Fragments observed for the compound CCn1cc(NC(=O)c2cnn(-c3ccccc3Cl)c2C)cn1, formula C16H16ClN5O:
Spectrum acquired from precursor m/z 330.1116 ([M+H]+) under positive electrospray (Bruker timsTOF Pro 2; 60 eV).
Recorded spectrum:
m/z 219.032; 100 [C11H8ClN2O+] | 155.061; 80 [C10H7N2+] | 152.026; 73 | 156.068; 53 [C10H8N2+] | 150.011; 51 | 111.000; 46 [C6H4Cl+] | 184.063; 35 | 128.050; 35 | 164.027; 33 | 129.057; 21 | 167.037; 18 | 123.000; 16 | 191.037; 14 [C10H8ClN2+] | 179.013; 12 | 183.055; 11 [C11H7N2O+].
